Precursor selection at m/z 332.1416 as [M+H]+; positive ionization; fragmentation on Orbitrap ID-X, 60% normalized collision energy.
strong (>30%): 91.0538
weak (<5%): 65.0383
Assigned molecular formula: C19H22ClNO2
Formula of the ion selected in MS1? C19H23ClNO2+
Best-matching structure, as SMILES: Clc1cc(CNCC2CCCO2)ccc1OCc1ccccc1
